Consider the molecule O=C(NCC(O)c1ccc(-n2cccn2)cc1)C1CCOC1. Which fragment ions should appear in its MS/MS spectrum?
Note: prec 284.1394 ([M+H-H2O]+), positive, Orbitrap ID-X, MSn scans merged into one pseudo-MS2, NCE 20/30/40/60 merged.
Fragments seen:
284.1393:120[C16H18N3O2+] 186.1025:999[C11H12N3+] 169.0760:186[C11H9N2+] 159.0915:52[C10H11N2+] 158.0837:57[C10H10N2+] 142.0650:106[C10H8N+] 132.0806:81[C9H10N+] 130.0650:74[C9H8N+] 118.0649:224[C8H8N+] 117.0571:236[C8H7N+] 115.0541:157 99.0438:114[C5H7O2+] 91.0541:362[C7H7+] 71.0488:115[C4H7O+] 43.0540:80[C3H7+] 41.0384:62[C3H5+]
